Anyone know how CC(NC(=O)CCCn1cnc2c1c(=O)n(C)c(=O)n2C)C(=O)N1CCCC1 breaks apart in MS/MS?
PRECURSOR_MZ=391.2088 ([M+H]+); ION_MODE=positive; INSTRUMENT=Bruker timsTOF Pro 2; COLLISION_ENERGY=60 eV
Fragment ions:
70.029	2	C3H4NO+
72.081	11	C4H10N+
96.044	3	C5H6NO+
98.097	23	C6H12N+
112.076	11	C6H10NO+
126.092	4	C7H12NO+
137.071	29	C7H9N2O+
150.030	3	C6H4N3O2+
164.082	16
177.054	2
181.072	2	C7H9N4O2+
192.077	100	C9H10N3O2+
221.104	8	C10H13N4O2+
